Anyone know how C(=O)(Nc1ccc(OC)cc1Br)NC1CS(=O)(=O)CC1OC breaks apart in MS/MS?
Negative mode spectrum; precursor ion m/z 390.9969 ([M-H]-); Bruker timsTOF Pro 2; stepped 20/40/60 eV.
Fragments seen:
small [≤ 5 %]	133.009 [C3H5N2O2S-] / 286.967
medium [5–30 %]	200.959
large [> 30 %]	78.917 / 132.013 [C4H6NO2S-] / 184.952 / 199.974
